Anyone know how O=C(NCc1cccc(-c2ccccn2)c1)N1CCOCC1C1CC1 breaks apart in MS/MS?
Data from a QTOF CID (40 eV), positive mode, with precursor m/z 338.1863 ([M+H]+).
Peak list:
128.1075  69 C7H14NO+
167.0733  157 C12H9N+
168.0810  1000 C12H10N+
211.0869  382 C13H11N2O+
Ion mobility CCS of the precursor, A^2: 179.0
